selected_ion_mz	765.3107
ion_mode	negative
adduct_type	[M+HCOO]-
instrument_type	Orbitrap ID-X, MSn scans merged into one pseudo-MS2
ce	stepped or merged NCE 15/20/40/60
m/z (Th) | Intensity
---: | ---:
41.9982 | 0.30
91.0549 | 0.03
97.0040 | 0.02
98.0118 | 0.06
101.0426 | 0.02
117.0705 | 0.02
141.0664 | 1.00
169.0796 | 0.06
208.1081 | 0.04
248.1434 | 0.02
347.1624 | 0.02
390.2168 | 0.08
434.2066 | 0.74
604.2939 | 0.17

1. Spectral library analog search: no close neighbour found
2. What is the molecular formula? C37H48N6O5S2
3. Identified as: ritonavir
4. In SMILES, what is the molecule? c1sc(C(C)C)nc1CN(C)C(=O)NC(C(=O)NC(Cc1ccccc1)CC(O)C(Cc1ccccc1)NC(=O)OCc1cncs1)C(C)C
